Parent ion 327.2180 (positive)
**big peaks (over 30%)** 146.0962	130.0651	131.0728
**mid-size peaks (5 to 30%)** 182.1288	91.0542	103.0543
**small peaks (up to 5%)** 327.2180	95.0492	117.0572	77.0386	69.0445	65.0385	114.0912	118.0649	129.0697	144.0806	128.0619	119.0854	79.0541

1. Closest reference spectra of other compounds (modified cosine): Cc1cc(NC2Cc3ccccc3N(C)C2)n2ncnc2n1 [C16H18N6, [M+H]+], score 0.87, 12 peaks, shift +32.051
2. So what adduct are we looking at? [M+H]+
3. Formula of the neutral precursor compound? C19H26N4O
4. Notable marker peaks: 91.0542 = benzyl/tropylium; 77.0386 = phenyl
5. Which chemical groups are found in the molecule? alcohol, secondary amine, aniline nitrogen, benzene ring, imidazole
6. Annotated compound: rac-(1R,2R)-4-[(1H-imidazol-1-yl)methyl]-2-{[(1,2,3,4-tetrahydroquinolin-8-yl)methyl]amino}cyclopentan-1-ol
7. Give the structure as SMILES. OC1CC(Cn2ccnc2)CC1NCc1cccc2c1NCCC2
8. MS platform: Orbitrap ID-X, MSn scans merged into one pseudo-MS2
9. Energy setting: stepped or merged NCE 15/20/40/60
